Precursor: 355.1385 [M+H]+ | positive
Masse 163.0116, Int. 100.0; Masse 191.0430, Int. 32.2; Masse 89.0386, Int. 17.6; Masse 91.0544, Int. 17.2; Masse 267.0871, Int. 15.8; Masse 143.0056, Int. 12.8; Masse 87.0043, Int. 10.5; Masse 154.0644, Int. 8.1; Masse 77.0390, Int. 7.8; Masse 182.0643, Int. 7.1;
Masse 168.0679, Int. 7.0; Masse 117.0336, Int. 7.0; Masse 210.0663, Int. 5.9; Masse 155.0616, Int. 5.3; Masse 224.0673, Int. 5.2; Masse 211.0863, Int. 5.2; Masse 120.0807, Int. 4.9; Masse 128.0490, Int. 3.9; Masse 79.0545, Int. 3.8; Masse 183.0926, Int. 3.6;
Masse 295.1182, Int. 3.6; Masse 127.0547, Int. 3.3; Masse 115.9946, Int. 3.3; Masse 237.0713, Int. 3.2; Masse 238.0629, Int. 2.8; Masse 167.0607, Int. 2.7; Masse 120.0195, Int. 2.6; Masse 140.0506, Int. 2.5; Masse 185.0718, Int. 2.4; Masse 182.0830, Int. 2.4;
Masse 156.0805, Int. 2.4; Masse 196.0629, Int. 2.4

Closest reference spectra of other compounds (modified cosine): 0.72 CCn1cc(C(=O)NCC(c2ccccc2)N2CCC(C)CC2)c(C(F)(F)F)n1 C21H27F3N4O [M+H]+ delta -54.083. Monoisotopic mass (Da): 354.1304. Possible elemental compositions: C18H21ClF2N2O (+0.5 ppm), C16H17F3N4O2 (+2.4 ppm), C10H22N6O6S (-2.6 ppm); 81 CHNOPSFCl formulas within 10 ppm. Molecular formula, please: C16H17F3N4O2. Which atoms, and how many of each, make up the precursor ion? C16H18F3N4O2+. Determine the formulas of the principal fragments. 267.0871 C14H11N4O2+, 191.0430 C7H6F3N2O+, 163.0116 C5H2F3N2O+, 143.0056 C5HF2N2O+, 117.0336 C8H5O+, 91.0544 C7H7+, 89.0386 C7H5+, 77.0390 C6H5+. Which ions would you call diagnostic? 77.0390 = phenyl. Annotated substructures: amide, benzene ring, pyrazole, trifluoromethyl. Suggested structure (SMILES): CCn1cc(C(=O)Nc2cc(C(=O)NC)ccc2C)c(C(F)(F)F)n1. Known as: 1-ethyl-N-[2-methyl-5-(methylcarbamoyl)phenyl]-3-(trifluoromethyl)-1H-pyrazole-4-carboxamide. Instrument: Bruker timsTOF Pro 2. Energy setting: 60 eV. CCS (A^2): 183.2.
